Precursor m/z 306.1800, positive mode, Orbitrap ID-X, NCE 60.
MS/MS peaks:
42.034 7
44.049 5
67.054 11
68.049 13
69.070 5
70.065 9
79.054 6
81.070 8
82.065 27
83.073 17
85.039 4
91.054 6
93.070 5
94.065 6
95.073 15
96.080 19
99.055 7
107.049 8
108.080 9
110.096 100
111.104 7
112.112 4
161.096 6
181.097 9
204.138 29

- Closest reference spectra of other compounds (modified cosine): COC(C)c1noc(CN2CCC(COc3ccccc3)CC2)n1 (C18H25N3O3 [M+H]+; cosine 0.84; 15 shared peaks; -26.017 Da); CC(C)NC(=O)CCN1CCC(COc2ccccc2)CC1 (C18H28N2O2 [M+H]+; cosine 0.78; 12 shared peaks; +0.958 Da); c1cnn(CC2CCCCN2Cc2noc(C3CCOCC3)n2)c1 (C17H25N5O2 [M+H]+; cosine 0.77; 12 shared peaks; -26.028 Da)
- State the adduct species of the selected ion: [M+H]+
- Possible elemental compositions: C9H20FN9O2 (+1.1 ppm), C16H26ClF2N (+1.8 ppm), C16H23N3O3 (-4.0 ppm); 9 CHNOPSFCl formulas within 5 ppm
- MolecularFormula: C16H23N3O3
- Best-matching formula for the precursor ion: C16H24N3O3+
- Best-matching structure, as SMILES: C1(COc2ccccc2)CCN(CC(=O)NC(=O)NC)CC1
